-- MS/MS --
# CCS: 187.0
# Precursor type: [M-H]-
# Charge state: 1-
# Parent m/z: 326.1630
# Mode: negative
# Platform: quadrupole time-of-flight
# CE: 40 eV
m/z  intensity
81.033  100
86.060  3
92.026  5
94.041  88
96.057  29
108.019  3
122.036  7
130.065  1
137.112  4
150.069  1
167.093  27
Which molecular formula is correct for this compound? C17H21N5O2. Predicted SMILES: CCNC(=O)Cn1ccc(NC(=O)NC2CCc3ccccc32)n1.
